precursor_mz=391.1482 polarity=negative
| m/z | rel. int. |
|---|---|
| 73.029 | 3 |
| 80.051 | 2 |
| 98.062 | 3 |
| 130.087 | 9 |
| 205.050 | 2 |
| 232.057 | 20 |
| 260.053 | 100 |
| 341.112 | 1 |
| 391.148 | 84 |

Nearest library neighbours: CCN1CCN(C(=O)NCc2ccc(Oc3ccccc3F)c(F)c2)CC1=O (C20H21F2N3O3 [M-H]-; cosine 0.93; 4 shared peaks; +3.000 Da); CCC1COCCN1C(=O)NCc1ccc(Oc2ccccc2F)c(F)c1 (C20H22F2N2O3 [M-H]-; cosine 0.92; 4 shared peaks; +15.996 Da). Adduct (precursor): [M-H]-. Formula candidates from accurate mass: C11H25FN4O10 (0.0 ppm), C15H26ClFN6OS (-1.7 ppm), C20H22F2N2O4 (+1.8 ppm), C31H20 (-2.6 ppm); 132 CHNOPSFCl formulas within 10 ppm. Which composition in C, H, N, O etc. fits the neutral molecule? C20H22F2N2O4. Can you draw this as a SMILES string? COCC1CN(C(=O)NCc2ccc(Oc3ccccc3F)c(F)c2)CCO1. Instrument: Bruker timsTOF Pro 2. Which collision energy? 20 eV. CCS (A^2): 200.0.
